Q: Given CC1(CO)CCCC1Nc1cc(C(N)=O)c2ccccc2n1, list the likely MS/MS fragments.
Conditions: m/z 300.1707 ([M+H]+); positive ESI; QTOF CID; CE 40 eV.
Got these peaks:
67.0545[9%]
93.0700[5%]
95.0857[29%]
128.0500[9%]
143.0605[9%]
145.0765[10%]
171.0559[23%]
188.0824[100%]
282.1609[3%]
300.1710[5%]
CCS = 173.2
